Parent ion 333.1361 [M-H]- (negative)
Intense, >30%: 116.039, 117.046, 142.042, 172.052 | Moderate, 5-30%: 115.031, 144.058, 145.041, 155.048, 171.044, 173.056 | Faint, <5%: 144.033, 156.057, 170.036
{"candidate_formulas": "C19H18N4O2 (+1.2 ppm), C12H24F2O8 (-1.6 ppm), C13H24Cl2N6 (-1.7 ppm), C14H19ClN8 (+3.8 ppm), C15H24ClFN2O3 (-7.7 ppm); 58 CHNOPSFCl formulas within 10 ppm", "formula": "C19H18N4O2", "smiles": "O=C(NCC(=O)N1CCCc2ccccc21)c1ccc2[nH]ncc2c1", "instrument": "Bruker timsTOF Pro 2", "collision_energy": "60 eV", "ccs": "181.0"}
